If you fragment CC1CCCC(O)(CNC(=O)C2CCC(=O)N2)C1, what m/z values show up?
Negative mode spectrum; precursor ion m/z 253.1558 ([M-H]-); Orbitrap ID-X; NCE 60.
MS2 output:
Strong (>30%) at m/z 41.998 [CNO-], 82.029 [C4H4NO-], 85.040 [C3H5N2O-].
Medium (5-30%) at m/z 52.019 [C3H2N-], 58.029 [C2H4NO-], 70.029 [C3H4NO-], 84.045 [C4H6NO-], 109.040 [C5H5N2O-], 111.056 [C5H7N2O-], 112.027 [C4H4N2O2-], 112.040 [C5H6NO2-], 113.035 [C4H5N2O2-], 113.072 [C5H9N2O-], 127.051 [C5H7N2O2-], 141.067 [C6H9N2O2-].
Weak (<5%) at m/z 67.030 [C3H3N2-], 98.061 [C5H8NO-], 109.066 [C7H9O-], 111.032 [C5H5NO2-], 111.081 [C7H11O-].
